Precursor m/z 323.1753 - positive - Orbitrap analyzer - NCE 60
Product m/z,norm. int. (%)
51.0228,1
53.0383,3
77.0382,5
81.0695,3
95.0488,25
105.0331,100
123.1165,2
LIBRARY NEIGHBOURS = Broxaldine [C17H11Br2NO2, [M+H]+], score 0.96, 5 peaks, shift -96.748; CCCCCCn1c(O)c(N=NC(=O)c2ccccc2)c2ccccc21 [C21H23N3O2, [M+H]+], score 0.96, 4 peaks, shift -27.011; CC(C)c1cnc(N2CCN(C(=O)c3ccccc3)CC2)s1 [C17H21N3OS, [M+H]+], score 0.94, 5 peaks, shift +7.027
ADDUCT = [M+H]+
NEUTRAL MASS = 322.1681
FORMULA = C20H22N2O2
FRAGMENTS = 105.0331 C7H5O+, 95.0488 C6H7O+, 77.0382 C6H5+
DIAGNOSTIC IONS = 105.0331 = benzoyl; 77.0382 = phenyl
SMILES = CC1CN(C(=O)c2ccccc2)C(C)CN1C(=O)c1ccccc1
NAME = 1,4-dibenzoyl-2,5-dimethylpiperazine
